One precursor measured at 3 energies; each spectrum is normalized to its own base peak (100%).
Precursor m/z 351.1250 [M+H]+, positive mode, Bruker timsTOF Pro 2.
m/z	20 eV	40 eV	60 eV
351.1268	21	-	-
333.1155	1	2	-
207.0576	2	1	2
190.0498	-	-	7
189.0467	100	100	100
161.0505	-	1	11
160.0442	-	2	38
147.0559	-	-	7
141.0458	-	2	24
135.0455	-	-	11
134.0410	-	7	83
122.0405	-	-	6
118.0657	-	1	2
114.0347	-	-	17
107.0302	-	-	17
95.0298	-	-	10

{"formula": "C19H15FN4O2", "smiles": "O=C1CCc2ccc(NC(=O)c3ccn(-c4ccccc4F)n3)cc2N1"}
